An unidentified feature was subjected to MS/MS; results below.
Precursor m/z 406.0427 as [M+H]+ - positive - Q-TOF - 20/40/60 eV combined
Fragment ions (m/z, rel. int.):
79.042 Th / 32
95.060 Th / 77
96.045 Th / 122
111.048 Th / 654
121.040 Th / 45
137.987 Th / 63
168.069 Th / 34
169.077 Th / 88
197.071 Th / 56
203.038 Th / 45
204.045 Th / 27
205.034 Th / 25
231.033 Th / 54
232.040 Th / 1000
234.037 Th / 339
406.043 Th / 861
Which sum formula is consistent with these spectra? C18H13ClFN3O3S. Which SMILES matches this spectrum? O=C(Nc1cccnc1)c1cc(S(=O)(=O)Nc2ccc(F)cc2)ccc1Cl.
